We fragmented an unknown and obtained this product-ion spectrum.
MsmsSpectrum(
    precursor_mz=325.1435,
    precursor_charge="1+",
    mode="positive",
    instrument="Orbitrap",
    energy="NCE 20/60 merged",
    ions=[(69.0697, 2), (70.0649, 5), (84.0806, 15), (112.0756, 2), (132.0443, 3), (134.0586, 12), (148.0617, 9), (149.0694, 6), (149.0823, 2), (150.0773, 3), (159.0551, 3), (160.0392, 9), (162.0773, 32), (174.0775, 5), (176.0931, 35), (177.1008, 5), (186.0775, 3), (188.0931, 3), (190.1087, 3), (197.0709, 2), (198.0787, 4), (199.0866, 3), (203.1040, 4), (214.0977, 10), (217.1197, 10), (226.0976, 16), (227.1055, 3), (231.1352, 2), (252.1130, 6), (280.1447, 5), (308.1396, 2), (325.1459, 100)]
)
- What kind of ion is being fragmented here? [M+H]+
- Which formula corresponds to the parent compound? C13H20N6O2S
- Translate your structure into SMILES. CN(C1CCN(c2ncnc3ncn(C)c23)CC1)S(C)(=O)=O
